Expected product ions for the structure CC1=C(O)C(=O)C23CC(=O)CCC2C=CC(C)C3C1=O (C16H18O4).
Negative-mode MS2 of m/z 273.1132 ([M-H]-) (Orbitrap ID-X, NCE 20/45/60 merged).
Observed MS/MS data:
strong (>30%): 123.0451 273.1118
medium (5-30%): 108.0216 151.0399 245.1173
weak (<5%): 95.0501 122.0373
